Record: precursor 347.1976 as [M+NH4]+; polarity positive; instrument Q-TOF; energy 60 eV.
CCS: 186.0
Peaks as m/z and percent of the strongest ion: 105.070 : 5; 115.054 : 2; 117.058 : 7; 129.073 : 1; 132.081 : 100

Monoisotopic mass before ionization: 329.1652
Formula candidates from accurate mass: C17H20FN5O (-4.3 ppm), C20H24FNS (+7.4 ppm), C10H22F3N7S (+8.6 ppm), C12H28FN3O2S2 (+9.3 ppm); 36 CHNOPSFCl formulas within 10 ppm
Which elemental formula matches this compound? C17H20FN5O
2D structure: CN(CC1CC(F)CN1c1ccncn1)C(=O)Cc1cccnc1
